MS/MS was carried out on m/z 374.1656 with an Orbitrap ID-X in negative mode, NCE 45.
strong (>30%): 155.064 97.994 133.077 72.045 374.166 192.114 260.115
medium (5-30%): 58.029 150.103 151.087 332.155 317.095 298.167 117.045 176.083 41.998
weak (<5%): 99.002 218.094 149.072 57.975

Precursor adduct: [M-H]-. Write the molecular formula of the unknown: C18H25N5O2S. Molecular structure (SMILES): CC(=O)NCC1CCn2ncc(C(=O)Nc3ncc(C(C)(C)C)s3)c2C1.
